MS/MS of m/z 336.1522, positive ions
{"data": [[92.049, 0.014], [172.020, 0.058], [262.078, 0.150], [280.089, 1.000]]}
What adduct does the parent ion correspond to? [M+H]+. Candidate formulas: C17H19F2N3O2 (+1.2 ppm), C15H24F2NO3P (-3.8 ppm), C13H26N3O3PS (+5.0 ppm); 46 CHNOPSFCl formulas within 10 ppm. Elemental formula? C17H19F2N3O2. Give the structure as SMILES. CC(C)(C)N(Cc1ccccn1)C(=O)c1ccc(OC(F)F)nc1. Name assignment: N-tert-butyl-6-(difluoromethoxy)-N-[(pyridin-2-yl)methyl]pyridine-3-carboxamide. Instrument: Bruker timsTOF Pro 2. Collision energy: 20 eV. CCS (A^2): 178.1.
